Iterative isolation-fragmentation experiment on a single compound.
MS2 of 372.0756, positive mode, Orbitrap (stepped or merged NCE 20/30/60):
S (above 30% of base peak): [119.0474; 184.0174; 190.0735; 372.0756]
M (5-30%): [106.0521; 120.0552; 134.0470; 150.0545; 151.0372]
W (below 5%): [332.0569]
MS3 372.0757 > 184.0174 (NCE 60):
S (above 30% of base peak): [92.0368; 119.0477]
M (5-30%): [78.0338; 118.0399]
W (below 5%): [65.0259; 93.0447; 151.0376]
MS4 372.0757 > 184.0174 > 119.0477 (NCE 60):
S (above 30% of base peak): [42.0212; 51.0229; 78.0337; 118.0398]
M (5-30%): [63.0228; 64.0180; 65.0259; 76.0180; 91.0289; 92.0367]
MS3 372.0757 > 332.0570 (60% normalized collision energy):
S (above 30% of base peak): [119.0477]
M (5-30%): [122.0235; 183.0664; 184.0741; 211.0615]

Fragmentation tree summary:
C16H14N5O4S+ -(C10H8N2O2)-> C6H6N3O2S+ -(HO2S)-> C6H5N3+
C16H14N5O4S+ -(C2H2N)-> C14H12N4O4S+
- Which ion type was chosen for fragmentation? [M+H]+
- What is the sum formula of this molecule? C16H13N5O4S
- Name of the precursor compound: N-(CYANOMETHYL)-N-(2,3-DIHYDRO-1,4-BENZODIOXIN-6-YL)-[1,2,4]TRIAZOLO[4,3-A]PYRIDINE-6-SULFONAMIDE
- SMILES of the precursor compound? N#CCN(c1ccc2c(c1)OCCO2)S(=O)(=O)c1ccc2nncn2c1
